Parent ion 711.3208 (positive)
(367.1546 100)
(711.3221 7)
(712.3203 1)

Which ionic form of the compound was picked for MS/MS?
[2M+Na]+
What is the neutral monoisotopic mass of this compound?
344.1649
Formula:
C18H21FN4O2
Assign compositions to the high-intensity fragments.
367.1546 C18H21FN4NaO2+
Instrument:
Bruker timsTOF Pro 2
Which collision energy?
20/40/60 eV combined
CCS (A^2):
281.1
